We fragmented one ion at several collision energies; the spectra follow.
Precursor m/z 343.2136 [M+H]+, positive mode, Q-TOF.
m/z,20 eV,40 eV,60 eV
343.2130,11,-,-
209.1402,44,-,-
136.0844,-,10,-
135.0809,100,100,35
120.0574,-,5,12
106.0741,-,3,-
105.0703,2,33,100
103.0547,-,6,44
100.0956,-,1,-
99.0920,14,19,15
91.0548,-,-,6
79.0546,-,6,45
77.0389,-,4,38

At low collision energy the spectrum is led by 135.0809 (C9H11O+); at high energy, 105.0703 (C8H9+) takes over.
Q: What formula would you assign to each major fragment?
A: 209.1402 C10H17N4O+, 135.0809 C9H11O+, 120.0574 C6H6N3+, 105.0703 C8H9+, 103.0547 C8H7+, 99.0920 C5H11N2+, 79.0546 C6H7+, 77.0389 C6H5+
Q: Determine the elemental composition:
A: C19H26N4O2
Q: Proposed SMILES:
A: COc1ccccc1C(C)N1CCN(Cc2nnc(C3CC3)o2)CC1
Q: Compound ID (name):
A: 1-[(5-cyclopropyl-1,3,4-oxadiazol-2-yl)methyl]-4-[1-(2-methoxyphenyl)ethyl]piperazine
